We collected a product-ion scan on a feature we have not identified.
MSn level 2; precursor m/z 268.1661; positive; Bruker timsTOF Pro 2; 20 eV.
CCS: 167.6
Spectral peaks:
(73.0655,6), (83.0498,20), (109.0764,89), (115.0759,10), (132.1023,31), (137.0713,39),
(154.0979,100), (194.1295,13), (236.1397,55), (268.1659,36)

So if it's [M+H]+, the molecule itself is 268.1661 - 1.0073 = 267.1588 Da.
Filtering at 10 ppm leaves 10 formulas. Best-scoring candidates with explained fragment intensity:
C13H21N3O3 +2.0 ppm, 98%
C10H22FN3O4 -2.3 ppm, 11%
C8H22ClN7O +5.2 ppm, 19%
C7H22N7O2P +5.9 ppm, 20%
C11H18FN7 -7.3 ppm, 25%
With C13H21N3O3, the peak at m/z 236.1397 becomes C12H18N3O2+; with C11H18FN7 it stays unassigned.
Fragment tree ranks C13H21N3O3 first (+2.0 ppm, RDBE 5).
Taking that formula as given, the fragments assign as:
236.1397 C12H18N3O2+, loss of methanol (CH4O)
194.1295 C10H16N3O+, loss of C3H6O2
154.0979 C7H12N3O+, loss of C6H10O2
137.0713 C7H9N2O+, loss of C6H13NO2
132.1023 C6H14NO2+, loss of C7H8N2O
109.0764 C6H9N2+, loss of C7H13NO3
83.0498 C5H7O+, loss of C8H15N3O2
Cleavage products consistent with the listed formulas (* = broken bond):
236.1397 *C(=O)CC(C)(C)NC(=O)Cc1c(C)n[nH]c1C
194.1295 *C(C)(C)NC(=O)Cc1c(C)n[nH]c1C
154.0979 *NC(=O)Cc1c(C)n[nH]c1C
137.0713 *C(=O)Cc1c(C)n[nH]c1C
Everything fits methyl 3-[2-(3,5-dimethyl-1H-pyrazol-4-yl)acetamido]-3-methylbutanoate, C13H21N3O3, SMILES COC(=O)CC(C)(C)NC(=O)Cc1c(C)n[nH]c1C.
